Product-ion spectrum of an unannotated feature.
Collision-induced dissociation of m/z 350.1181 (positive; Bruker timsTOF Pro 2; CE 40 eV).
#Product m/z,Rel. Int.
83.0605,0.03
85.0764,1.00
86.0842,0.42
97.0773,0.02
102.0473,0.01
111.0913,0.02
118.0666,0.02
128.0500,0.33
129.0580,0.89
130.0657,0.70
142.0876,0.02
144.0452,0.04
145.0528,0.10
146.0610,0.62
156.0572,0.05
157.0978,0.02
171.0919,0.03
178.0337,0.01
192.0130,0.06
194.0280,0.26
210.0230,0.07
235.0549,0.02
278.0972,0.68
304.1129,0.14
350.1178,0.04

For [M+H]+ the neutral molecule weighs 350.1181 - 1.0073 = 349.1108.
Mass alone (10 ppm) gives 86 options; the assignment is C16H19N3O4S, error +3.4 ppm, RDBE 9.
The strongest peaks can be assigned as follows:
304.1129 C15H18N3O2S+, loss of CH2O2
278.0972 C13H16N3O2S+, loss of C3H4O2
194.0280 C9H8NO2S+, loss of C7H12N2O2
192.0130 C9H6NO2S+, loss of C7H14N2O2
130.0657 C9H8N+, loss of C7H12N2O4S
129.0580 C9H7N+, loss of C7H13N2O4S
128.0500 C9H6N+, loss of C7H14N2O4S
86.0842 C4H10N2+, loss of C12H10NO4S
85.0764 C4H9N2+, loss of C12H11NO4S
Annotated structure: (2S)-2-hydroxy-1-[4-(isoquinoline-5-sulfonyl)piperazin-1-yl]propan-1-one (C16H19N3O4S), CC(O)C(=O)N1CCN(S(=O)(=O)c2cccc3cnccc23)CC1
